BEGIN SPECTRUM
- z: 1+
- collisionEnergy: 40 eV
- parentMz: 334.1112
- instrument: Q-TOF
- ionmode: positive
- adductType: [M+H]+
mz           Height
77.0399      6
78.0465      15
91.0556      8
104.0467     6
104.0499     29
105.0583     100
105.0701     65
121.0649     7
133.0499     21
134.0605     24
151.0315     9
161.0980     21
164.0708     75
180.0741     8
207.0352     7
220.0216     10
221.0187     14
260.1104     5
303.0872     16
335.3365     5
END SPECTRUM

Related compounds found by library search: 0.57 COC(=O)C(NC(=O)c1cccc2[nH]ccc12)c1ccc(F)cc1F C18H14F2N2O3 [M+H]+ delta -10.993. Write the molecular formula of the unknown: C17H19NO4S. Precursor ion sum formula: C17H20NO4S+. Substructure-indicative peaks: 77.0399 = phenyl. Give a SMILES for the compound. COC(=O)c1ccc(C)c(NS(=O)(=O)c2ccc(C)cc2C)c1. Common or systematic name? methyl 3-(2,4-dimethylbenzenesulfonamido)-4-methylbenzoate.
